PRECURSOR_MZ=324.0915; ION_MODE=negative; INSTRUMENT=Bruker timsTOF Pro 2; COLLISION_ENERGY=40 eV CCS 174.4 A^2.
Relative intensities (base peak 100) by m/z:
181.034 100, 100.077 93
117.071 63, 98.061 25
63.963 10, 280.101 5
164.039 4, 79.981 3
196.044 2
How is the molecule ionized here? [M-H]-
What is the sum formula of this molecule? C15H19NO5S
Which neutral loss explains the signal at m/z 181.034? C6H9NO3
Can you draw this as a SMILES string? O=C(O)C(NS(=O)(=O)C1CC1c1ccccc1)C1CCCO1
